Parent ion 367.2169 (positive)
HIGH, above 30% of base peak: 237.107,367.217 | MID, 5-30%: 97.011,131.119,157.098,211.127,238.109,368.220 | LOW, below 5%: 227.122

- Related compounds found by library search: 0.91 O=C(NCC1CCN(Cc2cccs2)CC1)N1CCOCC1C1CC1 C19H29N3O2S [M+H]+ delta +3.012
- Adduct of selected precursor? [M+H]+
- Formulas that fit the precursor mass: C11H30N10S2 (0.0 ppm), C18H30N4O2S (+1.8 ppm), C17H29F3N2O3 (-9.3 ppm); 38 CHNOPSFCl formulas within 10 ppm
- Empirical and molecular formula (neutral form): C18H30N4O2S
- Looking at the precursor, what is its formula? C18H31N4O2S+
- Assign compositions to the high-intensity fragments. 237.107 C12H17N2OS+; 157.098 C7H13N2O2+; 131.119 C6H15N2O+
- Structure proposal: CN1CCOC(CNC(=O)NCC2CCN(Cc3cccs3)CC2)C1
- Instrument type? Bruker timsTOF Pro 2
- Energy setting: 20 eV
- Collision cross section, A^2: 190.1
